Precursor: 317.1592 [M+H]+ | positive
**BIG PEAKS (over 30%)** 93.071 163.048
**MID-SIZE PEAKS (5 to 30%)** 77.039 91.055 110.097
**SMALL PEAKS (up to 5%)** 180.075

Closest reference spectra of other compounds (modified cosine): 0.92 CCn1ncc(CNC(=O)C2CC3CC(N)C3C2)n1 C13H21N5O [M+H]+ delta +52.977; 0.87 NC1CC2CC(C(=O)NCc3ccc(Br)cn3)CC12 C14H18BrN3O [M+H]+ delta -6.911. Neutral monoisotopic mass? 316.1511. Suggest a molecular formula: C14H19F3N4O. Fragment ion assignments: 180.075 C6H9F3N3+, 163.048 C6H6F3N2+, 110.097 C7H12N+, 91.055 C7H7+. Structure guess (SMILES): Cn1nc(CNC(=O)C2CC3CC(N)C3C2)cc1C(F)(F)F. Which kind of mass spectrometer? Bruker timsTOF Pro 2. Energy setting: 40 eV.
